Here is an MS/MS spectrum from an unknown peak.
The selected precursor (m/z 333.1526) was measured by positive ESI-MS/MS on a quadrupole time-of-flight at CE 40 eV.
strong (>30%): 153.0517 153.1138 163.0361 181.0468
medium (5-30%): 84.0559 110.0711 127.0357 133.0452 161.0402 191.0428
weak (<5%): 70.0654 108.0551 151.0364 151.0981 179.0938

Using [M+H]+, the arithmetic 333.1526 - 1.0073 gives 332.1453 Da for M.
52 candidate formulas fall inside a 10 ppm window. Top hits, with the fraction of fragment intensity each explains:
C12H24N6OS2 +0.1 ppm, 93%
C12H16N10O2 -1.3 ppm, 95%
C17H18F2N4O +1.4 ppm, 100%
C14H19F3N4O2 -2.1 ppm, 82%
C11H20N6O6 +2.7 ppm, 92%
Best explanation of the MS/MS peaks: C17H18F2N4O (+1.4 ppm, RDBE 10).
Interpretation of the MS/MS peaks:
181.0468 C10H7F2O+, loss of C7H12N4
163.0361 C10H5F2+, loss of C7H14N4O
161.0402 C10H6FO+, loss of C7H13FN4
153.1138 C7H13N4+, loss of C10H6F2O
153.0517 C9H7F2+, loss of C8H12N4O
133.0452 C9H6F+, loss of C8H13FN4O
127.0357 C7H5F2+, loss of C10H14N4O
110.0711 C5H8N3+, loss of C12H11F2NO
84.0559 C3H6N3+, loss of C14H13F2NO
Parts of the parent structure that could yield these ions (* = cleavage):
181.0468 *C(=O)C1CC1c1ccc(F)cc1F
153.1138 *N1CCN(c2ncc[nH]2)CC1
153.0517 *C1CC1c1ccc(F)cc1F
127.0357 *C(*)c1ccc(F)cc1F
It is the C17H18F2N4O compound drawn as O=C(C1CC1c1ccc(F)cc1F)N1CCN(c2ncc[nH]2)CC1.
